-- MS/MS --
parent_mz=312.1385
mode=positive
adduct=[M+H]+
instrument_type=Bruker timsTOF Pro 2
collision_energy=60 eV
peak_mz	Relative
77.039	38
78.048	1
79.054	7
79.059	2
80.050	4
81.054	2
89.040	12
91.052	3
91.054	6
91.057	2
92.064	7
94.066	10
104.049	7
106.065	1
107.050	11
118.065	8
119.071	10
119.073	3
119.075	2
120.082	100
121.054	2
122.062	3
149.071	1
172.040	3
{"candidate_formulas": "C9H16F3N7O2 (-1.7 ppm), C14H21N3O3S (+2.8 ppm), C10H20F2N5O2P (-3.4 ppm); 33 CHNOPSFCl formulas within 10 ppm", "formula": "C14H21N3O3S", "fragments": "94.066 C6H8N+, 89.040 C7H5+, 77.039 C6H5+", "diagnostic_ions": "91.054 = benzyl/tropylium; 77.039 = phenyl", "groups": "sulfonamide; urea; benzene ring", "smiles": "CNS(=O)(=O)c1ccc(CNC(=O)NCC2CCC2)cc1"}
